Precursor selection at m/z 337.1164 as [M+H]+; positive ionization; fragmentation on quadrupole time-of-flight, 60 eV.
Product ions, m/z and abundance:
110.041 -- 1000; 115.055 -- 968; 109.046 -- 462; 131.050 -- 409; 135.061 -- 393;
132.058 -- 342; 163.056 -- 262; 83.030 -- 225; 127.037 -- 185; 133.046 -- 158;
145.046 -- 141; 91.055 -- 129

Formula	C17H15F3N2O2
Smiles	C1(C(=O)NCc2ncccc2F)Cc2ccccc2OC1C(F)F
